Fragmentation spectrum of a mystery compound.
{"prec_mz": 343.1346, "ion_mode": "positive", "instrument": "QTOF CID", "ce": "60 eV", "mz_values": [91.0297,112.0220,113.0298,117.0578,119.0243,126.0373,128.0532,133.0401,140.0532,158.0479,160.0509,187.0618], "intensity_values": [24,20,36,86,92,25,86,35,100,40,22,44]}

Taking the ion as [M+H]+, the neutral mass is 343.1346 - 1.0073 = 342.1273 Da.
There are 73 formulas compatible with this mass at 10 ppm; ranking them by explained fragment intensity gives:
C13H19FN6O2S -0.3 ppm, 100%
C14H23N4O2PS -1.8 ppm, 100%
C16H18N6OS +3.0 ppm, 100%
Equal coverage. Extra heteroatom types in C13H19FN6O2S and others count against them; C16H18N6OS stands (+3.0 ppm, RDBE 11).
Given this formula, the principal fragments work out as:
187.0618 C9H7N4O+, loss of C7H12N2S
140.0532 C7H10NS+, loss of C9H9N5O
128.0532 C6H10NS+, loss of C10H9N5O
119.0243 C6H3N2O+, loss of C10H16N4S
113.0298 C5H7NS+, loss of C11H12N5O
For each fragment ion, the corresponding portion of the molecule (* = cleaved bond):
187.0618 *C(=O)Nc1ccc(-n2cccn2)nc1
140.0532 *CC(C)c1nc(C)cs1
128.0532 *C(C)c1nc(C)cs1
119.0243 *C(=O)Nc1ccc(*)nc1
The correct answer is 3-[2-(4-methyl-1,3-thiazol-2-yl)propyl]-1-[6-(1H-pyrazol-1-yl)pyridin-3-yl]urea, C16H18N6OS, SMILES Cc1csc(C(C)CNC(=O)Nc2ccc(-n3cccn3)nc2)n1.
A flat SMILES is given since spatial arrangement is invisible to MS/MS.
